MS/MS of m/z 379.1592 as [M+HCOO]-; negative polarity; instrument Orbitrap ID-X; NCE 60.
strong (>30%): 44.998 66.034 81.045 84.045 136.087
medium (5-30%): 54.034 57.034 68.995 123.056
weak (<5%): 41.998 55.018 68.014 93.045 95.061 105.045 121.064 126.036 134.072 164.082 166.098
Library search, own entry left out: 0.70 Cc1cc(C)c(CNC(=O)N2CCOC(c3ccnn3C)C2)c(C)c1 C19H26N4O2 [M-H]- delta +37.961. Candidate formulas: C12H18N10O2 (-1.3 ppm), C14H21F3N4O2 (-2.0 ppm), C11H22N6O6 (+2.7 ppm), C17H28F2S2 (+2.8 ppm), C14H27ClN4OS (+4.7 ppm); 16 CHNOPSFCl formulas within 5 ppm. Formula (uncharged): C14H21F3N4O2. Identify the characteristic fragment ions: 41.998 = cyanate. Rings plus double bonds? 5. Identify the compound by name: 2-(1-methyl-1H-pyrazol-5-yl)-N-[(2S)-1,1,1-trifluoro-3-methylbutan-2-yl]morpholine-4-carboxamide. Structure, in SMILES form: CC(C)C(NC(=O)N1CCOC(c2ccnn2C)C1)C(F)(F)F.
